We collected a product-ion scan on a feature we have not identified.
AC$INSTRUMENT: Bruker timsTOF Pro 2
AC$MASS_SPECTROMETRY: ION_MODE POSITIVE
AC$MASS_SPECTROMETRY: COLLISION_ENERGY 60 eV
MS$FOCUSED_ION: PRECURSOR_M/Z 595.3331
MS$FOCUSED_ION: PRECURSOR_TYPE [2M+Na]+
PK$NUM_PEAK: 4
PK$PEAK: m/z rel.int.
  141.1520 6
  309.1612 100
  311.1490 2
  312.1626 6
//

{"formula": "C14H26N2O2S", "smiles": "CC(C)(C#N)CS(=O)(=O)N1CCCC(C(C)(C)C)C1"}
